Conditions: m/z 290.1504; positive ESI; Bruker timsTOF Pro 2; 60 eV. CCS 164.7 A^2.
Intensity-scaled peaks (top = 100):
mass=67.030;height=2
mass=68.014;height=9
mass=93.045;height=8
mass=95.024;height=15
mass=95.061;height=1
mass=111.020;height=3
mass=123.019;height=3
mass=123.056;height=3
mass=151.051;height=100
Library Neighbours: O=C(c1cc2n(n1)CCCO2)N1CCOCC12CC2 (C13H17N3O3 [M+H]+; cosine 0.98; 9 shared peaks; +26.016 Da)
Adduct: [M+H]+
Candidate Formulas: C7H21ClFN7O2 (+0.7 ppm), C15H19N3O3 (+1.7 ppm), C13H21F2N3S (+2.4 ppm), C14H24ClNO3 (-4.7 ppm), C9H21F2N3O5 (-6.2 ppm); 19 CHNOPSFCl formulas within 10 ppm
Formula: C15H19N3O3
Smiles: c1c(C(=O)N2CC3C4CCC(O4)C3C2)nn2c1OCCC2
